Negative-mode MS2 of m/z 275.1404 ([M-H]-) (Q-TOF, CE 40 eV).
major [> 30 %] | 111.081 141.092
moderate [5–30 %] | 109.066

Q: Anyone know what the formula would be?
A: C15H20N2O3
Q: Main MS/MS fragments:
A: 141.092 C8H13O2-; 111.081 C7H11O-; 109.066 C7H9O-
Q: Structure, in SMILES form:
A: COC(=O)C1(CNC(=O)c2ccncc2)CCCCC1
